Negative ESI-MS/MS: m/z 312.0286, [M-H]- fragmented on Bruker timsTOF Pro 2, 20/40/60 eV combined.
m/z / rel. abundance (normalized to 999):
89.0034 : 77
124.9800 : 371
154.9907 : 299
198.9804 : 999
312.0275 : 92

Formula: C13H12ClNO6
Smiles: O=C(O)C1COCCN1C(=O)c1cc(Cl)c2c(c1)OCO2
